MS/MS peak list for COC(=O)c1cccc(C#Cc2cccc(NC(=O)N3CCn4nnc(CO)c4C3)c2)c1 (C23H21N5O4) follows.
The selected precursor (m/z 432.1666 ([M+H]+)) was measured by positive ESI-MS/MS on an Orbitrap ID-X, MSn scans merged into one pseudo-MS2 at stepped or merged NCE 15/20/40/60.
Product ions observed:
432.166 5 C23H22N5O4+
386.149 8
278.081 4 C17H12NO3+
246.055 7 C16H8NO2+
190.065 9 C14H8N+
110.060 7
109.076 100
107.060 4 C6H7N2+
92.049 5 C6H6N+
82.065 6
80.049 10
68.049 14 C4H6N+
66.034 11 C4H4N+
56.049 44 C3H6N+
42.034 3 C2H4N+
41.039 5 C3H5+
